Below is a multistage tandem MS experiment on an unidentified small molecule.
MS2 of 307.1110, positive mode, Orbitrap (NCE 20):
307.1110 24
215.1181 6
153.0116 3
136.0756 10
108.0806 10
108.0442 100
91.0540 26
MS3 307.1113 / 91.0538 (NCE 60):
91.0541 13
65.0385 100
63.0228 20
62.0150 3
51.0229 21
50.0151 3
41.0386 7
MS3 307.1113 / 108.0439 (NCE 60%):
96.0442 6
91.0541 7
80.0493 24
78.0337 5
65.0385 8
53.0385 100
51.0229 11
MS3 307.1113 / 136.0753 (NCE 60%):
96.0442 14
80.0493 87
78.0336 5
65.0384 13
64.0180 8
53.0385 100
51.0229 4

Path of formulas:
C15H19N2O3S+, minus C8H12N2O3S gives C7H7+
C15H19N2O3S+, minus C9H13NO2S gives C6H6NO+
C15H19N2O3S+, minus C7H9NO2S gives C8H10NO+
{"adduct": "[M+H]+", "formula": "C15H18N2O3S", "smiles": "CCOc1ncccc1CNS(=O)(=O)Cc1ccccc1", "name": "N-[(2-ETHOXYPYRIDIN-3-YL)METHYL]-1-PHENYLMETHANESULFONAMIDE"}
